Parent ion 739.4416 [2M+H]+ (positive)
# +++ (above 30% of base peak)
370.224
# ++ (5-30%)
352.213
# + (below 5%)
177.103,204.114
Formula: C20H27N5O2
Precursor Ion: C40H55N10O4+
Smiles: c1(C(=O)N2CCc3c(ncn3C3CCC3)C2)c2c(nn1C)C(C)OC(C)C2
Instrument: Bruker timsTOF Pro 2
Collision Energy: stepped 20/40/60 eV
Ccs: 268.1
